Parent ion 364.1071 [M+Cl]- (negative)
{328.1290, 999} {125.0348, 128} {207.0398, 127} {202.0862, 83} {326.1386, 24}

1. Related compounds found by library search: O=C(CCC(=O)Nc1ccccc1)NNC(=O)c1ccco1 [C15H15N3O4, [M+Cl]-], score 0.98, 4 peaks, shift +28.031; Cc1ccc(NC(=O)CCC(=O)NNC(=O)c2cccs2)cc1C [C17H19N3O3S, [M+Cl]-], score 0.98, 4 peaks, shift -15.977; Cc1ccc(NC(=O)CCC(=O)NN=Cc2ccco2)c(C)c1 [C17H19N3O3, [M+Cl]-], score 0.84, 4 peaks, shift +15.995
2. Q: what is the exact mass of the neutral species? 329.1376
3. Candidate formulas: C17H19N3O4 (+0.4 ppm), C11H25Cl2N5O2 (-2.5 ppm), C11H20N7O3P (+3.6 ppm), C12H19F4N3O3 (+4.4 ppm), C12H28ClN3OS2 (+4.5 ppm); 24 CHNOPSFCl formulas within 5 ppm
4. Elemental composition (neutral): C17H19N3O4
5. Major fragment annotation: 328.1290 C17H18N3O4-
6. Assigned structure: c1c(C)ccc(NC(=O)CCC(=O)NNC(=O)c2ccco2)c1C
7. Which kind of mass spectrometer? Orbitrap ID-X
8. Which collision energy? NCE 20%
